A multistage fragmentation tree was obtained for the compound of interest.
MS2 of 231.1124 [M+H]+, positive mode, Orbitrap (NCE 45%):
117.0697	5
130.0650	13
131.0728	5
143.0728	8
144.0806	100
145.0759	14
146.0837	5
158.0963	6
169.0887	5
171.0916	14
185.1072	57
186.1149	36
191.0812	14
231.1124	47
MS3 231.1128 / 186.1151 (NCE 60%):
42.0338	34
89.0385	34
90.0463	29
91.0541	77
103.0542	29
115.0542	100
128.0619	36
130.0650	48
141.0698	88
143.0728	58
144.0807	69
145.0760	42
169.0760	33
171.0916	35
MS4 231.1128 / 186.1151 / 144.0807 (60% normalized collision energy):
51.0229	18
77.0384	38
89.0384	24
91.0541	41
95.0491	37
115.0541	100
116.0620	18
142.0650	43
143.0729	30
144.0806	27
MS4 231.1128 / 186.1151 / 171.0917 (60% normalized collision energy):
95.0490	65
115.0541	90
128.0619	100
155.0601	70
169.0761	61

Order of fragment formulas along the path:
C13H15N2O2+, minus CHO2 gives C12H14N2+, minus C2H4N gives C10H10N+
C13H15N2O2+, minus CHO2 gives C12H14N2+, minus CH3 gives C11H11N2+
formula: C13H14N2O2
smiles: Cc1cc(C)n(-c2ccc(CC(=O)O)cc2)n1
